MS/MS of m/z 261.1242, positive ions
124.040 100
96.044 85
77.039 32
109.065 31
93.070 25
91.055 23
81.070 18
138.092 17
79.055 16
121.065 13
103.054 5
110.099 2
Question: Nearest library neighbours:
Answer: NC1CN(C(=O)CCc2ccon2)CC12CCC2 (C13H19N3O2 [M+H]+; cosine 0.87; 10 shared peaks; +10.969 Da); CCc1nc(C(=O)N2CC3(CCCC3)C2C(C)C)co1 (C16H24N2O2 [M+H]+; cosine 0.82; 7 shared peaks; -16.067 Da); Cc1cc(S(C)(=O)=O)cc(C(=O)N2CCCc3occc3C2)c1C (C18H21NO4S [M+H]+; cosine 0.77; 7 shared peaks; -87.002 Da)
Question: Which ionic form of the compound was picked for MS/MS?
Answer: [M+H-H2O]+
Question: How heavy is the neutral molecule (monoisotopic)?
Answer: 278.1267
Question: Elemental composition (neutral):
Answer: C14H18N2O4
Question: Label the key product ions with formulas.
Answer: 138.092 C8H12NO+; 124.040 C6H6NO2+; 109.065 C7H9O+; 96.044 C5H6NO+; 93.070 C7H9+; 91.055 C7H7+; 81.070 C6H9+; 77.039 C6H5+
Question: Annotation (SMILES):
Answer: Cc1cc(CC(=O)N2CCC3(CC2)CC3C(=O)O)no1
Question: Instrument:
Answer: Bruker timsTOF Pro 2
Question: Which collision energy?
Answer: 40 eV
Question: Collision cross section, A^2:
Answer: 156.8
